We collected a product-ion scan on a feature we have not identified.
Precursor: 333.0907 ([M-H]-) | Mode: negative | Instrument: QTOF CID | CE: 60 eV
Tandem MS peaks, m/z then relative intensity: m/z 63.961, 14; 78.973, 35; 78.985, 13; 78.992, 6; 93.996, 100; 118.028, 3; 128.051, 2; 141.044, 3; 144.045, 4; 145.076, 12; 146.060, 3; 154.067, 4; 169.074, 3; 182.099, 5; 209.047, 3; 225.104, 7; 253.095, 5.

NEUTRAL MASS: 334.0987
PRECURSOR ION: C16H17N2O4S-
FRAGMENTS: 225.104 C14H13N2O-; 182.099 C13H12N-; 145.076 C9H9N2-; 144.045 C9H6NO-; 93.996 CH4NO2S-; 78.985 CH3O2S-; 78.973 HNO2S-; 63.961 O2S-
FORMULA: C16H18N2O4S
RDBE: 9
GROUPS: amide, sulfonamide, benzene ring, furan
SMILES: Cc1occc1C(=O)Nc1cccc2c1CCN(S(C)(=O)=O)C2
NAME: N-(2-methanesulfonyl-1,2,3,4-tetrahydroisoquinolin-5-yl)-2-methylfuran-3-carboxamide
